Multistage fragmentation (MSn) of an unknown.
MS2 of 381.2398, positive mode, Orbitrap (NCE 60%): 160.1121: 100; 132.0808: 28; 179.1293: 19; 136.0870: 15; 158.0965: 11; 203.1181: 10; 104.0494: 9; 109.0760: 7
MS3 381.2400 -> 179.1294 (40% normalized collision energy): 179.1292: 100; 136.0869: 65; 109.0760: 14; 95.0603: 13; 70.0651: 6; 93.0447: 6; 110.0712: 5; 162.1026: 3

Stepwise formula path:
C21H29N6O+ -(C12H14N2O)-> C9H15N4+
Precursor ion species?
[M+H]+
Proposed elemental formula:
C21H28N6O
Write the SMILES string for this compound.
C(=O)(NC1CCCN(c2ccccc2)C1)N1CCN(c2ccnc(C)n2)CC1
